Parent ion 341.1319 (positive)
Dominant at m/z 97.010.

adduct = [M+H]+
formula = C19H20N2O2S
smiles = c1ccnc(OCCNCc2ccc(OCc3cccs3)cc2)c1
instrument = Orbitrap ID-X
collision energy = 60% (normalized)
